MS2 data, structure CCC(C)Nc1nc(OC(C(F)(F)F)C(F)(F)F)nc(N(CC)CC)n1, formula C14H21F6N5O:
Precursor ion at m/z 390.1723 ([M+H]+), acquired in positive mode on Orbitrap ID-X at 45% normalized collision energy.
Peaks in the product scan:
57.0698 110 C4H9+
71.0601 27
96.0555 45
99.0915 88
124.0868 92
138.0773 50
166.1088 71 C7H12N5+
211.0298 25
236.0250 50
264.0562 21
278.0468 83
306.0782 554 C8H10F6N5O+
334.1091 999
390.1716 82 C14H22F6N5O+
